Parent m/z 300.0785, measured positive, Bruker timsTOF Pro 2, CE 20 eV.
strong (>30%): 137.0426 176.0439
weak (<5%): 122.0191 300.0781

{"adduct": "[M+H]+", "neutral_mass": "299.0704", "candidate_formulas": "C8H15F5NO3P (+0.8 ppm), C13H12F3N3S (+2.7 ppm), C11H16ClF2NO4 (-7.9 ppm), C10H13N5O4S (+8.0 ppm), C6H13F4N3O6 (-9.4 ppm); 50 CHNOPSFCl formulas within 10 ppm", "formula": "C13H12F3N3S", "rdbe": "8", "name": "N-{[4-(methylsulfanyl)phenyl]methyl}-4-(trifluoromethyl)pyrimidin-2-amine", "smiles": "CSc1ccc(CNc2nccc(C(F)(F)F)n2)cc1"}
